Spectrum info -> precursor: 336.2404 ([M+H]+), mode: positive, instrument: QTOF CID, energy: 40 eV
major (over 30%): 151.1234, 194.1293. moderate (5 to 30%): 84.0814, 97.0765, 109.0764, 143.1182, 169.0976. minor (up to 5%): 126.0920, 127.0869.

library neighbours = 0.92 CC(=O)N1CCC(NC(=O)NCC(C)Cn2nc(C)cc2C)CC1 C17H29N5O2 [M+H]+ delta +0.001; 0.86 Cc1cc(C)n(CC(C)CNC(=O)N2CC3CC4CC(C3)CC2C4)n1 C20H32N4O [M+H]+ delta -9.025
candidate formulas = C14H30FN5O3 (-0.4 ppm), C15H34N3O3P (-2.0 ppm), C17H29N5O2 (+3.0 ppm), C16H33NO6 (+7.0 ppm), C12H27F2N9 (-7.8 ppm); 10 CHNOPSFCl formulas within 10 ppm
formula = C17H29N5O2
diagnostic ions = 84.0814 = tetrahydropyridinium (piperidine type)
rdbe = 6
smiles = CC(=O)NC1CCCN(C(=O)NCC(C)Cn2nc(C)cc2C)C1
